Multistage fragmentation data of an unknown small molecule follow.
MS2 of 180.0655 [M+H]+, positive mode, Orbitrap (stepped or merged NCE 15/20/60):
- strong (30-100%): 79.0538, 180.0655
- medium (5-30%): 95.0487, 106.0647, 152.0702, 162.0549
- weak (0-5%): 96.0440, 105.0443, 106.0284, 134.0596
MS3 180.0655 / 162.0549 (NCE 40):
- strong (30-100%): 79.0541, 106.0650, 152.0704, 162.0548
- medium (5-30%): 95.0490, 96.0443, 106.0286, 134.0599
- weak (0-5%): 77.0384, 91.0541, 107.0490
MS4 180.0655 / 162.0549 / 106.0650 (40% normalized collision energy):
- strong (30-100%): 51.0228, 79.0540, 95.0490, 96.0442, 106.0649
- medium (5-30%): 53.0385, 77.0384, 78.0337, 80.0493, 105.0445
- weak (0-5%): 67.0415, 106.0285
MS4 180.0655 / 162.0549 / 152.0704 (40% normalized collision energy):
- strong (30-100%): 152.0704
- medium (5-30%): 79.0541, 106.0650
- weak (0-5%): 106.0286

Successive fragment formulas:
C9H10NO3+, minus H2O gives C9H8NO2+, minus C2O2 gives C7H8N+
Write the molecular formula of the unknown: C9H9NO3. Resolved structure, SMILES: O=C(O)c1cc2c([nH]c1=O)CCC2.
